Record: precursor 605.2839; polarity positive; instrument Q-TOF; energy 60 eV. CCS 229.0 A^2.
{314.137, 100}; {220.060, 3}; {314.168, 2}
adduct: [2M+Na]+
formula: C16H21NO4
smiles: Cc1cccc(OCCC(=O)N2CCCC(C(=O)O)C2)c1
